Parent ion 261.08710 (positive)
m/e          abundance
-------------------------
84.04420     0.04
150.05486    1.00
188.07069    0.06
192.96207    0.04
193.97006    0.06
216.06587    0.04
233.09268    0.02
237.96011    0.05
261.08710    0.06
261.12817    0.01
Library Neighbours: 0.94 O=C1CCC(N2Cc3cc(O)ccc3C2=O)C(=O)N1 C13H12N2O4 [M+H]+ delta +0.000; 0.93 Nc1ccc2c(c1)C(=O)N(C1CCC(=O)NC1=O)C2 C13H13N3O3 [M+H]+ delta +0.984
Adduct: [M+H]+
Formula: C13H12N2O4
Precursor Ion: C13H13N2O4+
Instrument: Orbitrap ID-X
Collision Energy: NCE 20%
